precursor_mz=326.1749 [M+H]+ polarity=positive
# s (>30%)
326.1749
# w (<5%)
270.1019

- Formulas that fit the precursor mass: C20H23NO3 (-0.5 ppm), C15H24ClN5O (+2.1 ppm), C13H23N7OS (-2.6 ppm), C14H24N5O2P (+2.7 ppm), C15H26F3NOS (-3.4 ppm); 16 CHNOPSFCl formulas within 5 ppm
- Elemental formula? C20H23NO3
- Instrument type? Orbitrap ID-X
- Energy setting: NCE 20%
